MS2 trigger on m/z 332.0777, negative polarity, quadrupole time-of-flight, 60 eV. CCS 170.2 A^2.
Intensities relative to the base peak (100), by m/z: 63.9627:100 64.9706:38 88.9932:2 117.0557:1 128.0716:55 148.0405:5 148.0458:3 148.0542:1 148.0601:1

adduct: [M-H]-
neutral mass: 333.0846
precursor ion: C14H16F2NO4S-
fragments: 128.0716 C6H10NO2-, 64.9706 HO2S-, 63.9627 O2S-
formula: C14H17F2NO4S
rdbe: 6
groups: carboxylic acid, sulfonamide, benzene ring, piperidine, aryl fluoride
smiles: O=C(O)C1CCCN(S(=O)(=O)CCc2c(F)cccc2F)C1
